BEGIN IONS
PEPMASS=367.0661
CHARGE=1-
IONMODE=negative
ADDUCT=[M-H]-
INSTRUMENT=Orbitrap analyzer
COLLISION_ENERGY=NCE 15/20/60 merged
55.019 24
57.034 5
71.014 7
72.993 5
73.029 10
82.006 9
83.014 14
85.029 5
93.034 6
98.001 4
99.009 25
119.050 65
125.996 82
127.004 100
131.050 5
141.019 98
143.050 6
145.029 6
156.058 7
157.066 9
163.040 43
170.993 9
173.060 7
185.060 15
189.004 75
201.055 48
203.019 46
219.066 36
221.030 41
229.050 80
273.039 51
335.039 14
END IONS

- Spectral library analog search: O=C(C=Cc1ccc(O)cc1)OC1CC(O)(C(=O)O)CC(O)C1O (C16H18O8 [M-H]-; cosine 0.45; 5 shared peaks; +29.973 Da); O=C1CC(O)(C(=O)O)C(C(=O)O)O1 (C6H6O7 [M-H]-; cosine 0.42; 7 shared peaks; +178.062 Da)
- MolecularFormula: C16H16O10
- Double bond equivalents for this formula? 9
- How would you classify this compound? Hydroxycinnamic acids and derivatives
- Suggested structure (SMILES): COC(=O)C(O)(CC(=O)O)C(OC(=O)C=Cc1ccc(O)cc1)C(=O)O
- Title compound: 3-hydroxy-2-[(E)-3-(4-hydroxyphenyl)prop-2-enoyl]oxy-3-methoxycarbonylpentanedioic acid
